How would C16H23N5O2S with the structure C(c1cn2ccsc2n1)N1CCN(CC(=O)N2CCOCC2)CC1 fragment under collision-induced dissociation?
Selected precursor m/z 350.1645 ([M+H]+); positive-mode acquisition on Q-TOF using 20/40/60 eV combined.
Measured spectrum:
major (over 30%):
137.017 [C6H5N2S+] 350.165 [C16H24N5O2S+]
moderate (5 to 30%):
97.076 [C5H9N2+] 111.002 235.102 [C11H15N4S+]
minor (up to 5%):
98.084 [C5H10N2+] 212.140 [C10H18N3O2+]
